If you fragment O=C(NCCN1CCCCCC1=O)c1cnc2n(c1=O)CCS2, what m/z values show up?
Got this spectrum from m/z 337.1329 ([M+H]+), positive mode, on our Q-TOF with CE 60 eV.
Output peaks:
Product m/z, int, Annotation
69.070, 59, C5H9+
86.006, 217, 
95.085, 23, C7H11+
96.081, 30, C6H10N+
98.060, 95, C5H8NO+
112.113, 118, C7H14N+
113.017, 355, C4H5N2S+
121.040, 42, C6H5N2O+
139.123, 43, C8H15N2+
140.108, 999, C8H14NO+
180.024, 310, C7H6N3OS+
181.007, 491, C7H5N2O2S+
183.004, 39, 
224.050, 40, C9H10N3O2S+
CCS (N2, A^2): 179.2
